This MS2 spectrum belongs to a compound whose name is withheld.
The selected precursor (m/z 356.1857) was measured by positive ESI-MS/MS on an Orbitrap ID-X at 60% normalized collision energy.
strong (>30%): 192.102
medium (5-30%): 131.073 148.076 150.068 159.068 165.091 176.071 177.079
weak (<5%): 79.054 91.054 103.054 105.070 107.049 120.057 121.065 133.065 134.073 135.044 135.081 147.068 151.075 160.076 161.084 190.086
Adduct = [M+H]+
Neutral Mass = 355.1784
Precursor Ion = C21H26NO4+
Formula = C21H25NO4
Rdbe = 10
Class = Protoberberine alkaloids and derivatives
Groups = methoxy, tertiary amine, benzene ring
Smiles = COc1cc2c(cc1OC)C1Cc3ccc(OC)c(OC)c3CN1CC2
Name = Rotundine
